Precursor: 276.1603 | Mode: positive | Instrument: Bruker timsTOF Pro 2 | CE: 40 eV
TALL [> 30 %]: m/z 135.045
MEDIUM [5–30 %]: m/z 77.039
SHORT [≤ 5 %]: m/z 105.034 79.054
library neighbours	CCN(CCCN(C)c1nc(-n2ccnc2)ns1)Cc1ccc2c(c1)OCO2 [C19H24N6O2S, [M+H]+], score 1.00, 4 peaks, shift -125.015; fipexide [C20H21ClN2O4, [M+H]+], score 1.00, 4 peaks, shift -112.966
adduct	[M+H]+
formula	C16H21NO3
diagnostic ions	135.045 = methylenedioxybenzyl or methoxybenzoyl, 77.039 = phenyl
smiles	CC1(C)C(NCc2ccc3c(c2)OCO3)C2CCOC21
